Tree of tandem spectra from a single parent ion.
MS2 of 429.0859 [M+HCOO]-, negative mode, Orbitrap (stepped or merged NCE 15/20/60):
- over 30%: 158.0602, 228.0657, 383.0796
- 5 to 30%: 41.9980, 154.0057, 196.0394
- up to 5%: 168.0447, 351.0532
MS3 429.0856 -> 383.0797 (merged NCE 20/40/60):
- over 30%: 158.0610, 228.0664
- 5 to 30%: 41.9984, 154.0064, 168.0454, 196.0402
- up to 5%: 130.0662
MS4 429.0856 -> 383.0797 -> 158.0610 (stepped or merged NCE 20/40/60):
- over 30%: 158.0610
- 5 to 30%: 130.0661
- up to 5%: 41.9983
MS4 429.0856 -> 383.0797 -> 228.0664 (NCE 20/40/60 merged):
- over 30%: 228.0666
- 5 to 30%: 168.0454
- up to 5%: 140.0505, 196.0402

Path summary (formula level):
C21H18ClN2O6- -(CH2O2)-> C20H16ClN2O4- -(C10H8ClNO3)-> C10H8NO-
C21H18ClN2O6- -(CH2O2)-> C20H16ClN2O4- -(C7H6ClNO)-> C13H10NO3-
Formula:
C20H17ClN2O4
Structure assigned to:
Rebamipide methyl ester
SMILES:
COC(=O)C(Cc1cc(=O)[nH]c2ccccc12)NC(=O)c1ccc(Cl)cc1
